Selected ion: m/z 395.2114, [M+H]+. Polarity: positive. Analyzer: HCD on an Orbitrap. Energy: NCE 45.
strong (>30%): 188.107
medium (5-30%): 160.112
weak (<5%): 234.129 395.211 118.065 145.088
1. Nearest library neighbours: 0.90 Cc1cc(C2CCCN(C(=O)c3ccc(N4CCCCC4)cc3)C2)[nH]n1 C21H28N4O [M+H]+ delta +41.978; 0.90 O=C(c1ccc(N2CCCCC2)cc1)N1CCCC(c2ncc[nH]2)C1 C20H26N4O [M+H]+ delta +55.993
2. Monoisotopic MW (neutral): 394.2057
3. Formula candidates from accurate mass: C17H32FN2O5P (+2.1 ppm), C16H28F6N2O2 (-3.5 ppm), C24H27FN2O2 (-3.9 ppm), C17H32F5O2P (-4.8 ppm); 32 CHNOPSFCl formulas within 5 ppm
4. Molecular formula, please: C24H27FN2O2
5. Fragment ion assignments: 188.107 C12H14NO+; 160.112 C11H14N+
6. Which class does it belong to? Organooxygen compounds / Carbonyl compounds
7. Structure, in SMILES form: CC1(C)C(=O)N(CCN2CCC(C(=O)c3ccc(F)cc3)CC2)c2ccccc21
